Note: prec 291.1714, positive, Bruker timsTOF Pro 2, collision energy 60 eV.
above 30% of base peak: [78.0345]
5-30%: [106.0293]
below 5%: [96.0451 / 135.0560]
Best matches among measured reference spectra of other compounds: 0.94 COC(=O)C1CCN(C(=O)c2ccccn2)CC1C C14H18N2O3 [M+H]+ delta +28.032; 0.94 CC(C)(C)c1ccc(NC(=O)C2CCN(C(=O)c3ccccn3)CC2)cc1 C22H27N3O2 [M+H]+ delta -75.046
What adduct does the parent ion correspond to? [M+H]+
Candidate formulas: C13H23FN2O4 (-0.2 ppm), C16H22N2O3 (+3.7 ppm), C11H23ClN6O (+6.7 ppm), C11H22F4N2O2 (+8.2 ppm); 16 CHNOPSFCl formulas within 10 ppm
Write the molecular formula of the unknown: C16H22N2O3
Best-matching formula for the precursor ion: C16H23N2O3+
Elucidated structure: CCOC(=O)CN(C(=O)c1ccccn1)C1CCCCC1
Common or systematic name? ethyl 2-[N-cyclohexyl-1-(pyridin-2-yl)formamido]acetate
